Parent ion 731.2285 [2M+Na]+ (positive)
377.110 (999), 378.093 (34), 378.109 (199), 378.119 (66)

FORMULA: C17H17F3N2O3
RDBE: 9
SMILES: C(F)(F)(F)c1ccc2c(c1)N(C(=O)c1cc(C(C)(C)C)on1)CCO2
INSTRUMENT: Bruker timsTOF Pro 2
COLLISION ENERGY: 60 eV
CCS: 265.9
